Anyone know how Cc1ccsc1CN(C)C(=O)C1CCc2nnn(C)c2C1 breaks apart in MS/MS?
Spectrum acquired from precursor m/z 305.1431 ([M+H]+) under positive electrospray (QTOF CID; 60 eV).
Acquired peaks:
strong (>30%): 136.0873 [C7H10N3+] 111.0268 [C6H7S+]
medium (5-30%): 93.0577 [C6H7N+] 77.0391 108.0812 [C7H10N+]
weak (<5%): 111.0792 [C7H11O+] 67.0548 [C5H7+] 79.0546 106.0657 [C7H8N+] 92.0502 [C6H6N+]
CCS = 171.1
